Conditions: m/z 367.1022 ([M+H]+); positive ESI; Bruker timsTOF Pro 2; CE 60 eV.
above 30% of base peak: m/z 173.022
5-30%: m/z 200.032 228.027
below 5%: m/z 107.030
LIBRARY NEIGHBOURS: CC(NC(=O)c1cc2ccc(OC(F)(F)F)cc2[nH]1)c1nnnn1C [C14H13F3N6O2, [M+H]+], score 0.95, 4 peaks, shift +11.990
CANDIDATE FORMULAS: C16H13F3N4O3 (+2.6 ppm), C17H20FN2O2PS (-4.9 ppm), C11H20F2O11 (-6.7 ppm); 141 CHNOPSFCl formulas within 10 ppm
FORMULA: C16H13F3N4O3
FRAGMENTS: 228.027 C10H5F3NO2+; 200.032 C9H5F3NO+
SMILES: O=C(NCc1nnc(C2CC2)o1)c1cc2ccc(OC(F)(F)F)cc2[nH]1
